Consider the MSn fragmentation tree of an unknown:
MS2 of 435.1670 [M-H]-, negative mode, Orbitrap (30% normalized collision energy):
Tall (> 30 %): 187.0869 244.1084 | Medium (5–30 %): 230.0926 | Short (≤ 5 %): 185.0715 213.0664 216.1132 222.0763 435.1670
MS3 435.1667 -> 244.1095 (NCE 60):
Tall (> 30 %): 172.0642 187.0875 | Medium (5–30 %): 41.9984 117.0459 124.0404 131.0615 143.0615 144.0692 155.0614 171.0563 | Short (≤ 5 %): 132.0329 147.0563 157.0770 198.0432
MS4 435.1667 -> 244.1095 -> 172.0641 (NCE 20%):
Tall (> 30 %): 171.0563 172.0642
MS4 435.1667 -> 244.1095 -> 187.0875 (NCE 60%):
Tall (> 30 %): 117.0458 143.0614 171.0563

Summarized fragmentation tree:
C23H23N4O5- -(C10H9NO3)-> C13H14N3O2- -(C3H6NO)-> C10H8N2O-
C23H23N4O5- -(C10H9NO3)-> C13H14N3O2- -(C2H3NO)-> C11H11N2O-
1. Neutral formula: C23H24N4O5
2. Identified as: ETHYL 3-(2-{3-[2-(METHYLCARBAMOYL)ETHYL]-2-OXO-1,2-DIHYDROQUINOXALIN-1-YL}ACETAMIDO)BENZOATE
3. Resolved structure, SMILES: c1ccc(C(=O)OCC)cc1NC(=O)Cn1c(=O)c(CCC(=O)NC)nc2ccccc21
